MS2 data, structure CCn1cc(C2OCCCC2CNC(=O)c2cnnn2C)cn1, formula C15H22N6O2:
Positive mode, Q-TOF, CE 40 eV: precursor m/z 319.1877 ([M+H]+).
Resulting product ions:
- 193.1341 <29> [C11H17N2O+]
- 181.1343 <100> [C10H17N2O+]
- 175.1240 <15> [C11H15N2+]
- 149.1082 <100> [C9H13N2+]
- 135.0926 <19> [C8H11N2+]
- 121.0771 <17> [C7H9N2+]
- 110.0359 <19> [C4H4N3O+]
- 109.0771 <60> [C6H9N2+]
- 97.0675 <74>
- 94.0660 <14> [C6H8N+]
- 82.0297 <19> [C4H4NO+]
Collision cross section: 179.1
